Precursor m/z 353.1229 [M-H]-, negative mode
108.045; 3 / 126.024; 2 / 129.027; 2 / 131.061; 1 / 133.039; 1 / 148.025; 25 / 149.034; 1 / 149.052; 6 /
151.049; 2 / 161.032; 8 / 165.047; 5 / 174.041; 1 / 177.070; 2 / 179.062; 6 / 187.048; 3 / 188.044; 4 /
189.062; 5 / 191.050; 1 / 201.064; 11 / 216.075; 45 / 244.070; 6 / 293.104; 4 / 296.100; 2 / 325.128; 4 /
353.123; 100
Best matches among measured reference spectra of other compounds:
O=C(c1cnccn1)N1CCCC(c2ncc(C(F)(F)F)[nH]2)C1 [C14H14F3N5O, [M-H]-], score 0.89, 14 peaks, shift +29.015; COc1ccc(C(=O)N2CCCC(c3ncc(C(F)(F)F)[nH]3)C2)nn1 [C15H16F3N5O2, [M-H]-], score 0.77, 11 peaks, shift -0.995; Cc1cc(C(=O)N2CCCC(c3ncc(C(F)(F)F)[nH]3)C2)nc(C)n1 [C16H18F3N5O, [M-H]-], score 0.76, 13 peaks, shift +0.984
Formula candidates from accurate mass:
C16H17F3N4O2 (-0.5 ppm), C14H22N6OS2 (+1.5 ppm), C13H24ClFN4O2S (+2.6 ppm), C18H26O3S2 (-6.1 ppm); 82 CHNOPSFCl formulas within 10 ppm
Best-fit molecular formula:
C16H17F3N4O2
Give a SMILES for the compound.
Cn1ccc(C(=O)N2CCCC(c3ncc(C(F)(F)F)[nH]3)C2)cc1=O
Which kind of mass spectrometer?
Bruker timsTOF Pro 2
Energy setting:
40 eV
Collision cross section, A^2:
199.6
